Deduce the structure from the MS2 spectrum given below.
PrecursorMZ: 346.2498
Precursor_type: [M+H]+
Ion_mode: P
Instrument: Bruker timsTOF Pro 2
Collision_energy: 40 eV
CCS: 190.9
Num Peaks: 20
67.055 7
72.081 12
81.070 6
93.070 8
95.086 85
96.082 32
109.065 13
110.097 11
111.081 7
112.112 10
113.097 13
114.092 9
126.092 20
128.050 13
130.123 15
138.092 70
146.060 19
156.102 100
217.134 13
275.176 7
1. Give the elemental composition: C20H31N3O2
2. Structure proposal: O=C(NCC(c1ccccc1)N1CCCC1)N1CCC(CCO)CC1
